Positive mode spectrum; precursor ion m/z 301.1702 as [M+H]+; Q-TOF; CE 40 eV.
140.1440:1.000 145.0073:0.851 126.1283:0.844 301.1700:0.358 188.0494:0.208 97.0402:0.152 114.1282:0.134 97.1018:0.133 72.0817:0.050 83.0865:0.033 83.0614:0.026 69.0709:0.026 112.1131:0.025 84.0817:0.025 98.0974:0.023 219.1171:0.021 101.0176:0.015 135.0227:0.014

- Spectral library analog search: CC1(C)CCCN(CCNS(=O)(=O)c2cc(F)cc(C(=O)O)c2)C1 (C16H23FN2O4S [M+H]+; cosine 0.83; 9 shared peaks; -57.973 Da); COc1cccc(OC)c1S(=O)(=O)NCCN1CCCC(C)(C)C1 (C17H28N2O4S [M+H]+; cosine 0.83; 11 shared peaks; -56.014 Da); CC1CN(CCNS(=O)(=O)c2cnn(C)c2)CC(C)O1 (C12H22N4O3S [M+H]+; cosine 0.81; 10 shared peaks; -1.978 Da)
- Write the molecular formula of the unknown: C13H24N4O2S
- Major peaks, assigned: 188.0494 C6H10N3O2S+; 145.0073 C4H5N2O2S+; 140.1440 C9H18N+; 126.1283 C8H16N+; 114.1282 C7H16N+; 97.1018 C7H13+; 83.0865 C6H11+; 72.0817 C4H10N+
- Present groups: tertiary amine; sulfonamide; piperidine; pyrazole
- Proposed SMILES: Cn1nccc1S(=O)(=O)NCCN1CCCC(C)(C)C1
- What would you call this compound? N-[2-(3,3-dimethylpiperidin-1-yl)ethyl]-1-methyl-1H-pyrazole-5-sulfonamide
